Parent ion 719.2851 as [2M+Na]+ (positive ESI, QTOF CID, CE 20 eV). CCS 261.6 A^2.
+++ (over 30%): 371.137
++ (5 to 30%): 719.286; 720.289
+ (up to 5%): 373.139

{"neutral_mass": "348.1474", "formula": "C21H20N2O3", "precursor_ion": "C42H40N4NaO6+", "fragments": "371.137 C21H20N2NaO3+"}
